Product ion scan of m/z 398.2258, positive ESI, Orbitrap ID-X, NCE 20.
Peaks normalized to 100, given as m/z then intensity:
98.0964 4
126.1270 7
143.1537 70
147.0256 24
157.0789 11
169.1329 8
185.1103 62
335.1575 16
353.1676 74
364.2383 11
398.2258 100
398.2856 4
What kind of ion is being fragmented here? [M+H]+. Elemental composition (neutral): C23H31N3OS. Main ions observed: 353.1676 C21H25N2OS+, 335.1575 C21H23N2S+, 185.1103 C9H17N2S+, 157.0789 C7H13N2S+, 143.1537 C8H19N2+, 126.1270 C8H16N+, 98.0964 C6H12N+. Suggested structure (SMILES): N(C(=S)NC1CCCCC1N(C)C)C(c1ccccc1)C(O)c1ccccc1.
